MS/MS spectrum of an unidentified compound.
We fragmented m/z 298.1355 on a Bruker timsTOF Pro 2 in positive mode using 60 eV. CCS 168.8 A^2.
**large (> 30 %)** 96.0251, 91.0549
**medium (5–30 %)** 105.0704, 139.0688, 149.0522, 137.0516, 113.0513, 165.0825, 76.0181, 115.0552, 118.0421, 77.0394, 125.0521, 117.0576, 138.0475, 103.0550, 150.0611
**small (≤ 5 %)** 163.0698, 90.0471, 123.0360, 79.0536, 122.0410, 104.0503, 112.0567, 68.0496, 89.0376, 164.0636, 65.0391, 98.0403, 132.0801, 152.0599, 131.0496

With [M+H-NH3]+ as the ion type, we get M = 298.1355 + 16.0193 = 314.1548.
Formula: C17H19FN4O, +1.5 ppm, RDBE 10 (one of 34 candidates at 10 ppm).
Assign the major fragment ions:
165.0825 C9H10FN2+, loss of C8H7NO
149.0522 C8H6FN2+, loss of C9H11NO
139.0688 C7H8FN2+, loss of C10H9NO
137.0516 C7H6FN2+, loss of C10H11NO
113.0513 C5H6FN2+, loss of C12H11NO
96.0251 C5H3FN+, loss of C12H14N2O
76.0181 C5H2N+, loss of C12H15FN2O
ID: n1cc(F)ccc1N1CCN(C(=O)C(N)c2ccccc2)CC1  FORMULA: C17H19FN4O
